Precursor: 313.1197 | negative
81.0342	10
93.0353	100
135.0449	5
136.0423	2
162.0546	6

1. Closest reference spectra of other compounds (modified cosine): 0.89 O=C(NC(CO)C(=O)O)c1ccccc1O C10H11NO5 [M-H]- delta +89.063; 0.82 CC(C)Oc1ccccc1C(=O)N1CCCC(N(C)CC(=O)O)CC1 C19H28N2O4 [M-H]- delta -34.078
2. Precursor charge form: [M-H]-
3. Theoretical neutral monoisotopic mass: 314.1267
4. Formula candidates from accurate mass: C17H18N2O4 (+1.0 ppm), C8H17F3N8S (+6.6 ppm), C10H23N2O7P (+8.6 ppm); 48 CHNOPSFCl formulas within 10 ppm
5. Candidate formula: C17H18N2O4
6. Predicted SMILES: Cc1ccoc1C(=O)N1CCN(C(=O)c2ccccc2O)CC1
7. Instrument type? Bruker timsTOF Pro 2
8. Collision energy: 60 eV
9. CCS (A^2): 178.6
